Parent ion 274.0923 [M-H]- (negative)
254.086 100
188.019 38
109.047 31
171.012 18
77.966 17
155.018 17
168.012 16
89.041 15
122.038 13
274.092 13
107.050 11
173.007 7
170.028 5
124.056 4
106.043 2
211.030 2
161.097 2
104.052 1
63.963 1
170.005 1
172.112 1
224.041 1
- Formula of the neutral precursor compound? C12H18FNO3S
- Fragment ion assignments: 254.086 C12H16NO3S-; 188.019 C7H7FNO2S-; 109.047 C7H6F-
- Can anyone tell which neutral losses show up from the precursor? FH (hydrogen fluoride) to 254.086
- Proposed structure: CCCC(O)CNS(=O)(=O)c1ccc(C)cc1F
- MS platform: Bruker timsTOF Pro 2
- Energy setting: 20/40/60 eV combined
- CCS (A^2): 163.7
